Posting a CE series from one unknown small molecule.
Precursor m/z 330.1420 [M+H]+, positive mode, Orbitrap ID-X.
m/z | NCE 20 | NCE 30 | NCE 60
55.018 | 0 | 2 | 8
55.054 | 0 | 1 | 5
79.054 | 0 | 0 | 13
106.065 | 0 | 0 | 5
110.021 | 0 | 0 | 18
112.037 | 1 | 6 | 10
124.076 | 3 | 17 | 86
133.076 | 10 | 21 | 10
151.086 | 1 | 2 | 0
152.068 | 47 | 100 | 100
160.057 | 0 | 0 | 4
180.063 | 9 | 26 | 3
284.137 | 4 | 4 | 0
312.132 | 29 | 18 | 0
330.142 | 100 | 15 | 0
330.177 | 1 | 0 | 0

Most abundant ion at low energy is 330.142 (C15H19F3N3O2+); at high energy it is 152.068 (C6H9F3N+).
Determine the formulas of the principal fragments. 312.132 C15H17F3N3O+; 180.063 C7H9F3NO+; 152.068 C6H9F3N+; 133.076 C8H9N2+; 112.037 C3H5F3N+; 110.021 C3H3F3N+
Elemental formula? C15H18F3N3O2
What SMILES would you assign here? O=C(NC1CCCN(CC(F)(F)F)C1=O)c1cc(CC)ccn1
